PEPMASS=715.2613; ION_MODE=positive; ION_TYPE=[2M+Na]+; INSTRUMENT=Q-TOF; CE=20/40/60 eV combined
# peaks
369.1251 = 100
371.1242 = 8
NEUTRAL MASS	346.1351
FORMULA	C18H22N2O3S
PRECURSOR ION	C36H44N4NaO6S2+
RDBE	9
